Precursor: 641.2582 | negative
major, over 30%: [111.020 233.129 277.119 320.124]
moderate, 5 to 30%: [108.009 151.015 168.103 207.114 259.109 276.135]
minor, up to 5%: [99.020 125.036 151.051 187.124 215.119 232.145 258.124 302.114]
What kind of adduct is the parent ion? [2M-H]-
What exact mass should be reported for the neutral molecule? 321.1325
Which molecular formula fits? C15H19N3O5
Fragmentation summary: 320.124 C15H18N3O5-, 276.135 C14H18N3O3-, 259.109 C14H15N2O3-, 168.103 C9H14NO2-, 151.015 C6H3N2O3-, 125.036 C5H5N2O2-, 111.020 C4H3N2O2-, 108.009 C5H2NO2-
Deduced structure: O=C(O)C1CC2CCCCC2N1C(=O)Cn1ccc(=O)[nH]c1=O
Putative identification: 1-[2-(2,4-dioxo-1,2,3,4-tetrahydropyrimidin-1-yl)acetyl]-octahydro-1H-indole-2-carboxylic acid
Which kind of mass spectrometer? Bruker timsTOF Pro 2
Collision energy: 60 eV
CCS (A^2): 250.6
